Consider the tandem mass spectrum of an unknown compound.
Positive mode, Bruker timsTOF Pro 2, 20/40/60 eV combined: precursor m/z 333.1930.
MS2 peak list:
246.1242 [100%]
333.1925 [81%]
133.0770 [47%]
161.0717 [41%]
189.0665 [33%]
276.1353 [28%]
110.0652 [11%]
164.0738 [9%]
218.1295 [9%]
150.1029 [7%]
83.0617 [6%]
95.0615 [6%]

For [M+H]+ the neutral molecule weighs 333.1930 - 1.0073 = 332.1857.
Against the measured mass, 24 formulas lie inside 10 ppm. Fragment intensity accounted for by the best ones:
C10H24N10OS +0.6 ppm, 79%
C17H24N4O3 +2.7 ppm, 93%
C11H25N8O2P +5.8 ppm, 68%
C10H21FN10O2 +7.3 ppm, 68%
Assigned: C17H24N4O3; ppm error +2.7; rings + double bonds 8.
Assigned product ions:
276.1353 C14H18N3O3+, loss of C3H7N
246.1242 C13H16N3O2+, loss of C4H9NO
189.0665 C10H9N2O2+, loss of C7H16N2O
161.0717 C9H9N2O+, loss of C8H16N2O2
133.0770 C8H9N2+, loss of C9H16N2O3
Likely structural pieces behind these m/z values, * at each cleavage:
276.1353 *C(=O)CCC(C(=O)N1CCCCO1)C(*)c1nccn1C
246.1242 *C(=O)C1CCC(=O)N(C2CC2)C1c1nccn1C
Here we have (5S,6S)-1-cyclopropyl-6-(1-methyl-1H-imidazol-2-yl)-5-(1,2-oxazinane-2-carbonyl)piperidin-2-one, C17H24N4O3, whose SMILES is Cn1ccnc1C1C(C(=O)N2CCCCO2)CCC(=O)N1C1CC1.
